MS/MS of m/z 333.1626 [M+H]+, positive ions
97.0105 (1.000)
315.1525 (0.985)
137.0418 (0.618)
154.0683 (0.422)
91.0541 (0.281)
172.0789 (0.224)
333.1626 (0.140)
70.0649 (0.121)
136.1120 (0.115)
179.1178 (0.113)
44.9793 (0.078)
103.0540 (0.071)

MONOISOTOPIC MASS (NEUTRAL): 332.1558
Formulas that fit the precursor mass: C18H24N2O2S (-1.6 ppm), C12H23F3N2O5 (-1.8 ppm), C13H27F3N2S2 (-4.4 ppm); 26 CHNOPSFCl formulas within 5 ppm
Identify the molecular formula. C18H24N2O2S
How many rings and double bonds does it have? 8
What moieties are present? alcohol, urea, benzene ring, thiophene
What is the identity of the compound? 3-{2-hydroxy-2-[(thiophen-3-yl)methyl]propyl}-1-(3-phenylpropyl)urea
Write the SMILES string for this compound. C(CCc1ccccc1)NC(=O)NCC(C)(O)Cc1ccsc1
MS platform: Orbitrap ID-X, MSn scans merged into one pseudo-MS2
Energy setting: merged NCE 15/20/40/60
